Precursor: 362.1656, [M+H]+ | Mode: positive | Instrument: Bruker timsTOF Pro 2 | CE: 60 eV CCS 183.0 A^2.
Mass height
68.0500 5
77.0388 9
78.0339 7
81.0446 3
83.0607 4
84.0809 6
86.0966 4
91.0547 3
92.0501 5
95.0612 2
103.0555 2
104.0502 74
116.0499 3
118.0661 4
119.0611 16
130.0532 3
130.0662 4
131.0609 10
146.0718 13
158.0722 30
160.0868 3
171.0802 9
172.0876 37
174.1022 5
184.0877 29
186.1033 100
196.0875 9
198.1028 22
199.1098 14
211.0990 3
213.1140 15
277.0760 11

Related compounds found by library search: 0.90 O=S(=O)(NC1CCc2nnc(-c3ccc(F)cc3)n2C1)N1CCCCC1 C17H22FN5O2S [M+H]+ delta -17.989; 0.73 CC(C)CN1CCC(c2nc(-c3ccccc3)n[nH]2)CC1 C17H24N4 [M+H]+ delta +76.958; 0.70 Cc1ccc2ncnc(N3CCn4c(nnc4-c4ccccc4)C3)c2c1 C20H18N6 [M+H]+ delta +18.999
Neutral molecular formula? C17H23N5O2S
Annotate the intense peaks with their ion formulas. 186.1033 C11H12N3+; 172.0876 C10H10N3+; 158.0722 C9H8N3+
Substructure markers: 84.0809 = tetrahydropyridinium (piperidine type); 77.0388 = phenyl
Elucidated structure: O=S(=O)(NC1CCc2nnc(-c3ccccc3)n2C1)N1CCCCC1
